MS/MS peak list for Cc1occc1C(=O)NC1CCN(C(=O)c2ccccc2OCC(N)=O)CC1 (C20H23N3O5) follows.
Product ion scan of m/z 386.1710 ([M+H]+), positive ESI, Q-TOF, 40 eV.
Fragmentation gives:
{"mz": [209.1293,178.0868,178.0506,150.0557,121.0291,109.0294,84.0816],
 "rel": [0.05,0.03,0.04,0.11,1.00,0.16,0.04],
 "ann": ["C11H17N2O2+","C10H12NO2+","C9H8NO3+","C8H8NO2+","C7H5O2+","C6H5O2+","C5H10N+"]}
Collision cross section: 198.5
